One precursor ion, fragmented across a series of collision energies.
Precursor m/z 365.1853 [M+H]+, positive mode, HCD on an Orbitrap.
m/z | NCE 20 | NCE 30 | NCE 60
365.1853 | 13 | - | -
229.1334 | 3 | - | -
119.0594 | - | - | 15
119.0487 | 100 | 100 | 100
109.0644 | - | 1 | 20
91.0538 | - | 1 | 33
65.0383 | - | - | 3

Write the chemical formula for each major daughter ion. 119.0594 C7H7N2+, 119.0487 C8H7O+, 109.0644 C7H9O+, 91.0538 C7H7+. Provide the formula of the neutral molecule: C22H24N2O3. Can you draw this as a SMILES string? Cc1ccc(C(=O)N2CCC(NC(=O)C3Cc4ccccc4O3)CC2)cc1.
